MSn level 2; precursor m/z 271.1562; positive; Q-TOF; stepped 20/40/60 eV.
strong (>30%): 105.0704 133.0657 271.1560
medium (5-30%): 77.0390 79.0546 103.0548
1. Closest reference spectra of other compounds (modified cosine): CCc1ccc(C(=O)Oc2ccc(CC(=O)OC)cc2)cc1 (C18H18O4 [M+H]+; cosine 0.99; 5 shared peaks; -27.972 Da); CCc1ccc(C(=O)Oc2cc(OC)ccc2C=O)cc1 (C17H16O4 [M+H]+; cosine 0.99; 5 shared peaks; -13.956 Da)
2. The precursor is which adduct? [M+H]+
3. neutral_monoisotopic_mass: 270.1481
4. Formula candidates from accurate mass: C13H23N2O2P (-2.9 ppm), C15H18N4O (+3.2 ppm), C14H22O5 (+8.1 ppm), C12H24F2O2S (+8.9 ppm); 16 CHNOPSFCl formulas within 10 ppm
5. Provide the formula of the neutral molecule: C15H18N4O
6. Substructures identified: amide, benzene ring
7. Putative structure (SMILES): Cc1ccc(C(=O)Nc2nnc3n2CCCC3)c(C)c1
8. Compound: 2,4-dimethyl-N-{5H,6H,7H,8H-[1,2,4]triazolo[4,3-a]pyridin-3-yl}benzamide
